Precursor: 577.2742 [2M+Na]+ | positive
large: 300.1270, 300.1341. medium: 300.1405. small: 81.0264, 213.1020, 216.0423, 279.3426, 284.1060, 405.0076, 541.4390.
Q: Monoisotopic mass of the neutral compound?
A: 277.1426
Q: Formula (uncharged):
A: C14H19N3O3
Q: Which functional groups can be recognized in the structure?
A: amide; pyridine
Q: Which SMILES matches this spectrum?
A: CC(=O)Nc1cccnc1NC(=O)C1CCCOCC1
Q: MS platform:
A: Bruker timsTOF Pro 2
Q: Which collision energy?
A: 20 eV
Q: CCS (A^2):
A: 231.4
